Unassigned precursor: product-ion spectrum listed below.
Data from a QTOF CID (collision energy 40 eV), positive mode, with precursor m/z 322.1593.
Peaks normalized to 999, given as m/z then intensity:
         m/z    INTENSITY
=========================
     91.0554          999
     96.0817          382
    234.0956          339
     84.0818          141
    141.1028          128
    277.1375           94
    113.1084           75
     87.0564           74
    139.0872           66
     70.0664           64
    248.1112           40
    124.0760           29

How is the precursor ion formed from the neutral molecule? [M+H]+. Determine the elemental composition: C16H23N3O2S. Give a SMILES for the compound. NC(=O)CN1CCC(NC(=O)CSCc2ccccc2)CC1.
